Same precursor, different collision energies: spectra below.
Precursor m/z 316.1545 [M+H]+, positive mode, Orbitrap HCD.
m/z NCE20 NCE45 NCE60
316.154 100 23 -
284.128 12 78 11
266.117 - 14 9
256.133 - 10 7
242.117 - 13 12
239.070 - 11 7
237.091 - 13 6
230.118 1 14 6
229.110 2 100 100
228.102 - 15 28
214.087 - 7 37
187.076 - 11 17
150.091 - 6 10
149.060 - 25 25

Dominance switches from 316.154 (C18H22NO4+) to 229.110 (C14H15NO2+) across the collision energy range.
FORMULA: C18H21NO4
NP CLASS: Alkaloids > Tyrosine alkaloids > Cephalotaxus alkaloids
NAME: Cephalotaxine
SMILES: COC1=CC23CCCN2CCc2cc4c(cc2C3C1O)OCO4
